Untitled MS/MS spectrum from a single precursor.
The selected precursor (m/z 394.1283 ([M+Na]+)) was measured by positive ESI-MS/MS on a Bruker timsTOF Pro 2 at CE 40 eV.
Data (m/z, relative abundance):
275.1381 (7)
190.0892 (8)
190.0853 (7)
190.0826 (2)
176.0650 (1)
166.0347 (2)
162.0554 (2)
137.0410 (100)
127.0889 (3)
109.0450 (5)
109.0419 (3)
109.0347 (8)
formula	C18H18FN5O3
smiles	Cc1ccc(F)c(C(=O)N2CCOCC2c2noc(-c3cnn(C)c3)n2)c1
name	4-(2-fluoro-5-methylbenzoyl)-3-[5-(1-methyl-1H-pyrazol-4-yl)-1,2,4-oxadiazol-3-yl]morpholine
